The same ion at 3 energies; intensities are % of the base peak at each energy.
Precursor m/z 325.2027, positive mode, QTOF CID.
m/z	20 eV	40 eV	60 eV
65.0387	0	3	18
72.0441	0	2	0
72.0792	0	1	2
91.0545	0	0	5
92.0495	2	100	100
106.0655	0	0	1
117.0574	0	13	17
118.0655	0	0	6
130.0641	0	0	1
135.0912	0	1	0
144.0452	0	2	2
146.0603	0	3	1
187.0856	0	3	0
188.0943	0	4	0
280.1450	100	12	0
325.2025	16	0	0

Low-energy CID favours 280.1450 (C17H18N3O+), whereas high-energy CID favours 92.0495 (C6H6N+).
Determine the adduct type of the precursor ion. [M+H]+
Dominant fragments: 280.1450 C17H18N3O+, 117.0574 C8H7N+, 92.0495 C6H6N+
Determine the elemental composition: C19H24N4O
Candidate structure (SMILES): c1ncccc1C1CC1C(=O)N(CCN(C)C)Cc1cccnc1
Substance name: N-[2-(dimethylamino)ethyl]-2-(pyridin-3-yl)-N-[(pyridin-3-yl)methyl]cyclopropane-1-carboxamide
